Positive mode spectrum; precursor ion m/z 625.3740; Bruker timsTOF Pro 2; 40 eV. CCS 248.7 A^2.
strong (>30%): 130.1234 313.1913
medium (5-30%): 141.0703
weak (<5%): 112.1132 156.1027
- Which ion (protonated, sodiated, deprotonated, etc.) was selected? [2M+H]+
- Best-fit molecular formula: C19H24N2O2
- Main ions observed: 313.1913 C19H25N2O2+; 156.1027 C8H14NO2+; 141.0703 C11H9+; 130.1234 C7H16NO+
- Groups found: alcohol, urea, benzene ring, piperidine
- In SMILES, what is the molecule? CC1(CO)CCN(C(=O)NCc2ccc3ccccc3c2)CC1
